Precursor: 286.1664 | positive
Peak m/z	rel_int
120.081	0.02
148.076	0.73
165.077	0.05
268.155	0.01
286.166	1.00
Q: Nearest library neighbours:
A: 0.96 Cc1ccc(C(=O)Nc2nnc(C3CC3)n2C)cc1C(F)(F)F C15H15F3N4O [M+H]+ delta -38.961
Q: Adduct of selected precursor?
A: [M+H]+
Q: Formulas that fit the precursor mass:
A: C7H21ClFN9 (-0.4 ppm), C15H19N5O (+0.6 ppm), C15H27NS2 (+2.2 ppm), C12H20FN5O2 (-3.4 ppm); 5 CHNOPSFCl formulas within 5 ppm
Q: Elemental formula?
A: C15H19N5O
Q: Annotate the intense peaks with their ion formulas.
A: 165.077 C7H9N4O+; 148.076 C9H10NO+
Q: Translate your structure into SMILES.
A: Cc1nnc(NC(=O)c2cccc(N(C)C)c2)n1C1CC1
Q: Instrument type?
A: Orbitrap ID-X
Q: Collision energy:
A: NCE 20%
